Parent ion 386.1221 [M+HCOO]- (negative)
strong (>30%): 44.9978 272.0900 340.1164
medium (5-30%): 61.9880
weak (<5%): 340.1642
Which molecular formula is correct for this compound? C17H18F3NO3. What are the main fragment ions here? 340.1164 C17H17F3NO3-; 272.0900 C13H13F3NO2-. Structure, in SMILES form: CC(O)(CNC(=O)CCc1ccc(C(F)(F)F)cc1)c1ccco1. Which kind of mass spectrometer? Orbitrap ID-X. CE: NCE 20%.
